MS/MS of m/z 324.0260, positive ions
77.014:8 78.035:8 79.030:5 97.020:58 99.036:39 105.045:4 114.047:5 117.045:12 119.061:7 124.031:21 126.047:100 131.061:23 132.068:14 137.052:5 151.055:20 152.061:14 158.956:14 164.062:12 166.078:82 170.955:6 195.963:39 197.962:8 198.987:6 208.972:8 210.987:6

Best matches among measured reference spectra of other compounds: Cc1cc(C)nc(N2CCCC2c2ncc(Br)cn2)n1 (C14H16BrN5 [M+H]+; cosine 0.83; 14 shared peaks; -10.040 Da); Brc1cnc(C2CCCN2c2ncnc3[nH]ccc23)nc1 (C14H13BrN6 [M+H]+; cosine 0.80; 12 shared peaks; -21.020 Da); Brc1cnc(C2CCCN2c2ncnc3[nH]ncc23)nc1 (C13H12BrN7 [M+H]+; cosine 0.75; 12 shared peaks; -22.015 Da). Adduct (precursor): [M+H]+. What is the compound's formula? C12H11BrFN5. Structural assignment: Fc1cnc(N2CCCC2c2ncc(Br)cn2)nc1. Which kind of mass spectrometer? Bruker timsTOF Pro 2. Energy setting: 60 eV. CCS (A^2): 159.3.
